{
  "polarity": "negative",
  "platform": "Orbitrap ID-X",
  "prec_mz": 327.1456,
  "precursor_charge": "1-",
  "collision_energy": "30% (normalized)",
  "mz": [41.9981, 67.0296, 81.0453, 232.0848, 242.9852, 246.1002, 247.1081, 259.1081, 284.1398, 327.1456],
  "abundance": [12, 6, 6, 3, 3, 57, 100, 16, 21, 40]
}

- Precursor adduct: [M-H]-
- Neutral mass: 328.1535
- What's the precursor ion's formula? C17H19N4O3-
- Formula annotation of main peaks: 284.1398 C16H18N3O2-, 247.1081 C13H15N2O3-, 246.1002 C13H14N2O3-
- Identify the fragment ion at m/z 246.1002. C13H14N2O3-
- Identify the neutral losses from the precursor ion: CHNO (isocyanic acid) to 284.1398
- Which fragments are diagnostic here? 41.9981 = cyanate
- Suggest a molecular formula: C17H20N4O3
- Hydrogen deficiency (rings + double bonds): 10
- What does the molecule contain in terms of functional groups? imide, methoxy, urea, benzene ring, imidazole
- Identify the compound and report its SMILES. COc1cccc(CCCN2C(=O)NC(Cc3cnc[nH]3)C2=O)c1
